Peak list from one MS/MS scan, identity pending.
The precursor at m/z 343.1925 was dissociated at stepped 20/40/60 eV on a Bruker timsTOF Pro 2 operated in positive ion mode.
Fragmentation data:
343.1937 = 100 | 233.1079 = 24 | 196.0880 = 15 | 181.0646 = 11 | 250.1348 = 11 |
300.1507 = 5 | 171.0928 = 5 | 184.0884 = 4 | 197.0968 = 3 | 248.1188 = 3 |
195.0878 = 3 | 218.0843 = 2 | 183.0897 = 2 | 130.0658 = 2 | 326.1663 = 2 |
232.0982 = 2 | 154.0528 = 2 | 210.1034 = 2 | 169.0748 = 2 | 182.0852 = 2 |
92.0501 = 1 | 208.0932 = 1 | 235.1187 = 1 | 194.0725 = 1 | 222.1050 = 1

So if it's [M+H]+, the molecule itself is 343.1925 - 1.0073 = 342.1852 Da.
Against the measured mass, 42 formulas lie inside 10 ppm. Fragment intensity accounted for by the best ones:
C22H22N4 +2.3 ppm, 89%
C12H20F2N10 +3.4 ppm, 75%
C13H30N2O6S +8.1 ppm, 83%
C15H27N4O3P +9.2 ppm, 67%
C22H22N4 explains the most fragment signal, so it is taken as the formula (+2.3 ppm, 14 rings plus double bonds).
Assigned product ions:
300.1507 C20H18N3+, loss of C2H5N
250.1348 C16H16N3+, loss of C6H7N
233.1079 C16H13N2+, loss of C6H10N2
196.0880 C12H10N3+, loss of C10H13N
181.0646 C11H7N3+, loss of C11H16N
Cleavage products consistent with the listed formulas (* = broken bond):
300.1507 *c1ccc2ncc(*)c(N3CCC(Cc4cccnc4)CC3)c2c1
250.1348 *C1CCN(c2c(C#N)cnc3ccc(C)cc23)CC1
181.0646 *N(*)c1c(C#N)cnc2ccc(C)cc12
With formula C22H22N4, the structure that explains the spectrum is c12cc(C)ccc1ncc(C#N)c2N1CCC(Cc2cccnc2)CC1.
